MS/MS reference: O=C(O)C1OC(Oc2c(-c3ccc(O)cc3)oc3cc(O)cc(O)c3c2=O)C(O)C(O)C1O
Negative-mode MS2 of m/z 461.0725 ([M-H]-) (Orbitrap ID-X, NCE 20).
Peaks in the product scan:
             m/z    intensity [%]
          59.013                3
          71.013                2
          85.029                4
          95.013                2
         103.003                2
         113.024               25
         175.024               10
         285.040              100
         461.072                9
